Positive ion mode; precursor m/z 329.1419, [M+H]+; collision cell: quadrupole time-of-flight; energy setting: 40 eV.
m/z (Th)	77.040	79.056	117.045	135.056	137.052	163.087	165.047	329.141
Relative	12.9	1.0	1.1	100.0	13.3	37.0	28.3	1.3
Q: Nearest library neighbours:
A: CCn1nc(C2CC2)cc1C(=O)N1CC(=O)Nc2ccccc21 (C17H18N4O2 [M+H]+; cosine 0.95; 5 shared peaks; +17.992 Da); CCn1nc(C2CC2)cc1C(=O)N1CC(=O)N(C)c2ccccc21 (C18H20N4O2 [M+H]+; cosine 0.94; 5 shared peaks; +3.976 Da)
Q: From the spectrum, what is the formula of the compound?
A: C17H17FN4O2
Q: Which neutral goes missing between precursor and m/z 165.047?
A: C9H12N2O
Q: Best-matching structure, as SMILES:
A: CCn1nc(C2CC2)cc1C(=O)N1CC(=O)Nc2c(F)cccc21
Q: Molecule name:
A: 4-(3-cyclopropyl-1-ethyl-1H-pyrazole-5-carbonyl)-8-fluoro-1,2,3,4-tetrahydroquinoxalin-2-one
